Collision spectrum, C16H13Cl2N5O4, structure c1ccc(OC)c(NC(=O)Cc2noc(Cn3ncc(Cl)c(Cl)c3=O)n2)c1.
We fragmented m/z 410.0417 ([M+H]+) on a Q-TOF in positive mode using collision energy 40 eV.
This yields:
94.066 | 6.0 <C6H8N+>
109.052 | 37.5
122.060 | 9.7 <C7H8NO+>
124.076 | 100.0 <C7H10NO+>
146.060 | 4.4 <C9H8NO+>
147.068 | 6.0
150.055 | 6.1 <C8H8NO2+>
161.071 | 4.8
164.962 | 4.7 <C4H3Cl2N2O+>
173.072 | 13.7
176.962 | 59.6 <C5H3Cl2N2O+>
189.066 | 4.8
191.069 | 4.4
204.957 | 5.2
206.093 | 8.1 <C10H12N3O2+>
228.981 | 5.4
258.979 | 5.8
392.033 | 5.6 <C16H12Cl2N5O3+>
CCS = 184.6
